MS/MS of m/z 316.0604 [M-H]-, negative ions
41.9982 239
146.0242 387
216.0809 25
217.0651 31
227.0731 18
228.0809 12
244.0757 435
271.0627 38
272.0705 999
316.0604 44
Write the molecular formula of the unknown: C19H11NO4
Calculated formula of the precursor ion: C19H10NO4-
Does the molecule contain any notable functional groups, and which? carboxylic acid, imide, benzene ring
Structure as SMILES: O=C(O)c1cc2ccccc2cc1N1C(=O)c2ccccc2C1=O
MS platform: Orbitrap ID-X, MSn scans merged into one pseudo-MS2
Collision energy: stepped or merged NCE 15/20/40/60
